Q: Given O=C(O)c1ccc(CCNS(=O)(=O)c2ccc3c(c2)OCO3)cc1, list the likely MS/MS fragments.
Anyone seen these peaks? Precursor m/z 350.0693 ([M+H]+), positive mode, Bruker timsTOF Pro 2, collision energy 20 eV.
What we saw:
**>30%** 121.0291 [C7H5O2+]; 149.0800
**5-30%** 148.0769 [C9H10NO+]
Ion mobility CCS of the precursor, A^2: 183.3
